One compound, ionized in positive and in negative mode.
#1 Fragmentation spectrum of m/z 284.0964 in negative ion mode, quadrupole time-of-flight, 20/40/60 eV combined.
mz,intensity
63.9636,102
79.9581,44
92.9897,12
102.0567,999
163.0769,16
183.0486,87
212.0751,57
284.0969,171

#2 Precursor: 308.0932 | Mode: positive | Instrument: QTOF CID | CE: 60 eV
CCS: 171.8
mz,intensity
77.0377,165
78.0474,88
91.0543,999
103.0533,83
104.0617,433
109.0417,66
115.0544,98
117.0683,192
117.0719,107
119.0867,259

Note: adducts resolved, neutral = 285.1037 from 284.0964 as [M-H]-; 285.1040 from 308.0932 as [M+Na]+.
1. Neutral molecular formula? C13H19NO4S
2. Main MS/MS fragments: from the [M+Na]+ precursor, 119.0867 C9H11+, 104.0617 C8H8+, 91.0543 C7H7+, 78.0474 C6H6+, 77.0377 C6H5+
3. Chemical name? 2-[N-methyl(4-ethylphenyl)methanesulfonamido]propanoic acid
4. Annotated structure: CCc1ccc(CS(=O)(=O)N(C)C(C)C(=O)O)cc1
